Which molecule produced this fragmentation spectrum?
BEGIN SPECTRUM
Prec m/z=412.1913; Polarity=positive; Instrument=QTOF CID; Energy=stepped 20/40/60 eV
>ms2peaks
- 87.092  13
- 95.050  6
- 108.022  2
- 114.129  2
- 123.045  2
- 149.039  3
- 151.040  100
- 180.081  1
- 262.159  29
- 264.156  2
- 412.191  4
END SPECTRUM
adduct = [M+H]+
formula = C19H29N3O5S
smiles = COc1ccc(C(=O)N2CCN(S(=O)(=O)N(C)C3CCCCC3)CC2)c(O)c1
